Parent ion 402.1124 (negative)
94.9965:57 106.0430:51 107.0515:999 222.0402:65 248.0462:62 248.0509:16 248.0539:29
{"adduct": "[M+HCOO]-", "candidate_formulas": "C10H23N5O5S2 (+0.4 ppm), C18H19N3O3S (-1.4 ppm), C26H15NO (-3.3 ppm), C18H17ClFN5 (-4.1 ppm), C17H24ClNO3S (-6.6 ppm); 90 CHNOPSFCl formulas within 10 ppm", "formula": "C18H19N3O3S", "fragments": "107.0515 C7H7O-", "smiles": "Cc1ccccc1OCCNC(=O)CCc1nnc(-c2ccsc2)o1", "instrument": "Bruker timsTOF Pro 2", "collision_energy": "stepped 20/40/60 eV", "ccs": "194.8"}
